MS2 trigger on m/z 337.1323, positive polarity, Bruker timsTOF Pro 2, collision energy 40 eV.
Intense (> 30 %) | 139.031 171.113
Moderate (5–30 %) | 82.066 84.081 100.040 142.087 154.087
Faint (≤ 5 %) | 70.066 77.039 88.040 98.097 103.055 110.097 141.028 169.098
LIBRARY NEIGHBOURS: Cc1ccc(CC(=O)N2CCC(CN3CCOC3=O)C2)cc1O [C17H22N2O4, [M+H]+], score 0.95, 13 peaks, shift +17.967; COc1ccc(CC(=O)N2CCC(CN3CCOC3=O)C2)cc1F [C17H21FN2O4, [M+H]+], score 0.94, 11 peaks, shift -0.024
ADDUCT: [M+H]+
CANDIDATE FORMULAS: C14H22ClFN2O4 (-0.6 ppm), C16H26Cl2O3 (-2.6 ppm), C17H21ClN2O3 (+2.8 ppm), C15H25FO3S2 (+6.3 ppm), C9H22F2N4O5S (-8.5 ppm); 66 CHNOPSFCl formulas within 10 ppm
FORMULA: C17H21ClN2O3
FRAGMENTS: 171.113 C8H15N2O2+, 142.087 C7H12NO2+, 139.031 C8H8Cl+
NAME: 3-({1-[2-(2-chloro-4-methylphenyl)acetyl]pyrrolidin-3-yl}methyl)-1,3-oxazolidin-2-one
SMILES: O1CCN(CC2CCN(C(=O)Cc3ccc(C)cc3Cl)C2)C1=O
